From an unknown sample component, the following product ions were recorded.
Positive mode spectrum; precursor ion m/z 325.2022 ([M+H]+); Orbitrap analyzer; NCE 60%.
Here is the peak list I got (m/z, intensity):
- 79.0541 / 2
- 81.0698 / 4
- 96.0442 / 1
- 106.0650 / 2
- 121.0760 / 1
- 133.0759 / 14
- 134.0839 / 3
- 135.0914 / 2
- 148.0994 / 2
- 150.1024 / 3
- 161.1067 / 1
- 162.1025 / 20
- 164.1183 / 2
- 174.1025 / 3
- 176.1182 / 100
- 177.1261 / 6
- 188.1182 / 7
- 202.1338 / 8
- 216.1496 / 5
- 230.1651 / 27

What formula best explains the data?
C19H24N4O
Canonical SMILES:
Cc1nc2c(c(N3CCCC(COc4ccncc4)C3)n1)CCC2
